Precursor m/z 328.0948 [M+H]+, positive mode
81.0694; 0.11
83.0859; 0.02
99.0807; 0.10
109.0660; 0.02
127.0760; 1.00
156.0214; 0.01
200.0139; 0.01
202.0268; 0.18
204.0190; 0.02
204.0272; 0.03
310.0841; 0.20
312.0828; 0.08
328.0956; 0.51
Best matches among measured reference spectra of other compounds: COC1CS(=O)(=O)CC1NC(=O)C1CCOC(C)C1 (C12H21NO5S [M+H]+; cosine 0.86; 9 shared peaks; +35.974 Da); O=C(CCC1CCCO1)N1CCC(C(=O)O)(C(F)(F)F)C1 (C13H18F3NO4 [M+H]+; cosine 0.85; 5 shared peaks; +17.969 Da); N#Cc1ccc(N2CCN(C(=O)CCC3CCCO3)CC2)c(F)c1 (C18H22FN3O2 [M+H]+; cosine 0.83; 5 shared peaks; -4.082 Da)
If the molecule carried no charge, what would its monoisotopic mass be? 327.0874
Formula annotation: C15H18ClNO5
Annotate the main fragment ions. 310.0841 C15H17ClNO4+; 202.0268 C8H9ClNO3+; 127.0760 C7H11O2+; 99.0807 C6H11O+; 81.0694 C6H9+
Tentative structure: CC1CC(C(=O)Nc2ccc(OCC(=O)O)c(Cl)c2)CCO1
Which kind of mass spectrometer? Bruker timsTOF Pro 2
Collision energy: 20 eV
CCS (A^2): 181.0
